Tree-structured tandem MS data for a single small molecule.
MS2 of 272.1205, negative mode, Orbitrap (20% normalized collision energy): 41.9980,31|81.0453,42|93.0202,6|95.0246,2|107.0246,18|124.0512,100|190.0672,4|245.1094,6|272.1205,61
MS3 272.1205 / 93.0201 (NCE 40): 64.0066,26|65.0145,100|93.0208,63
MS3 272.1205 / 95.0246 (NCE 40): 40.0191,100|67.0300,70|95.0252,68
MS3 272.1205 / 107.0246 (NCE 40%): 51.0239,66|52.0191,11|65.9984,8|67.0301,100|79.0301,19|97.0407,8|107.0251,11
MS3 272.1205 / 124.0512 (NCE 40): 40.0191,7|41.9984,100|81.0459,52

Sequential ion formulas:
C15H15FN3O-, minus C10H12FN gives C5H3N2O-
C15H15FN3O-, minus C10H9F gives C5H6N3O-
Adduct	[M-H]-
Formula	C15H16FN3O
Smiles	CC1(c2ccc(F)cc2)CC1NC(=O)Cc1ccn[nH]1
